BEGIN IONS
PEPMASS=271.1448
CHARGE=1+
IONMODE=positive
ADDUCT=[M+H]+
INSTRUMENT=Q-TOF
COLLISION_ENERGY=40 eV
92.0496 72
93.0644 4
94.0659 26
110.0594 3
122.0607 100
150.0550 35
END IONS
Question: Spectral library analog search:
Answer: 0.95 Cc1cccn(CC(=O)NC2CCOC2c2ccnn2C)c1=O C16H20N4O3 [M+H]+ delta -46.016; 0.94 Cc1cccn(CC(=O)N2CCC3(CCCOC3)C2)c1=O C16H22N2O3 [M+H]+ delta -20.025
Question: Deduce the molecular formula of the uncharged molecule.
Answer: C16H18N2O2
Question: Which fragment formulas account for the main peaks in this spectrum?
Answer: 150.0550 C8H8NO2+; 122.0607 C7H8NO+; 110.0594 C6H8NO+; 94.0659 C6H8N+; 92.0496 C6H6N+
Question: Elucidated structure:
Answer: CCN(C(=O)Cn1cccc(C)c1=O)c1ccccc1
